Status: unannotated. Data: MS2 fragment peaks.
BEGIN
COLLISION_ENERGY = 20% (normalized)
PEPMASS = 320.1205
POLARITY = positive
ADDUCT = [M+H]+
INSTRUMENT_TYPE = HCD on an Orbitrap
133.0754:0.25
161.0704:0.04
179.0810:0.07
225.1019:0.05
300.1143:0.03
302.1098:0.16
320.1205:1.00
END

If [M+H]+ is correct, the neutral compound is 320.1205 - 1.0073 = 319.1132 Da.
27 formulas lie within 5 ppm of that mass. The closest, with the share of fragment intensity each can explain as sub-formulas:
C16H15F2N3O2 0.0 ppm, 100%
C7H17F3N7O2P -0.4 ppm, 100%
C19H14FN3O +3.6 ppm, 89%
C13H16F3N3O3 -3.6 ppm, 92%
C12H22N3O3PS +4.0 ppm, 95%
Tied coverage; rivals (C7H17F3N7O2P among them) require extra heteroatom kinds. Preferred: C16H15F2N3O2, 0.0 ppm, RDBE 10.
Fragment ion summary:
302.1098 C16H14F2N3O+, loss of water (H2O)
300.1143 C16H15FN3O2+, loss of hydrogen fluoride (FH)
161.0704 C9H9N2O+, loss of C7H7F2NO
133.0754 C8H9N2+, loss of C8H7F2NO2
Our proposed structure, c1ccc(OC(F)F)cc1NC(=O)c1ncnc2c1CCCC2, matches the formula C16H15F2N3O2.
